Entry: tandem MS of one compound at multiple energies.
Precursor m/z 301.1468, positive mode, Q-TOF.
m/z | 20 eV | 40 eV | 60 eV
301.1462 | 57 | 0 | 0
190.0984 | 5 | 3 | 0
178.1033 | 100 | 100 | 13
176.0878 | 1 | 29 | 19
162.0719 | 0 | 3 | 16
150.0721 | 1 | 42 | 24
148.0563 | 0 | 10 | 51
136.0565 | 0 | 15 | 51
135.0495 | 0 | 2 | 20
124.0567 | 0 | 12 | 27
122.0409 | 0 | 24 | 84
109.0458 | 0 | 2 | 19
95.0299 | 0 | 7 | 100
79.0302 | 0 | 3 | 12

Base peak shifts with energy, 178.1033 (C11H13FN+) first, then 95.0299 (C6H4F+) at the top of the ramp.
1. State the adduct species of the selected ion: [M+H]+
2. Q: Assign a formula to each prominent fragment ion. 178.1033 C11H13FN+; 176.0878 C11H11FN+; 162.0719 C10H9FN+; 150.0721 C9H9FN+; 148.0563 C9H7FN+; 136.0565 C8H7FN+; 135.0495 C8H6FN+; 124.0567 C7H7FN+
3. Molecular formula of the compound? C16H17FN4O
4. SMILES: O=C(NC1CCCN(c2cccc(F)c2)C1)c1cnccn1
